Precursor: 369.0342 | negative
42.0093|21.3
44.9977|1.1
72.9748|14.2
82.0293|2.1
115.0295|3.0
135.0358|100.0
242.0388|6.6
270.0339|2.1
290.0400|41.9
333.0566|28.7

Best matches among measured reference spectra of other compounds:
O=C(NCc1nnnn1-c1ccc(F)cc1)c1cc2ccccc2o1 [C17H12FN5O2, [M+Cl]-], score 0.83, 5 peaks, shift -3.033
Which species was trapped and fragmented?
[M+Cl]-
Assigned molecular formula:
C13H11FN6O2S
Which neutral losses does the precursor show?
ClH (hydrogen chloride) to 333.0566
DBE:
11
Resolved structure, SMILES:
Cc1cc(NC(=O)CSc2nnnn2-c2ccccc2F)no1
Which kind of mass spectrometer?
Orbitrap ID-X
Which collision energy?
stepped or merged NCE 15/20/60
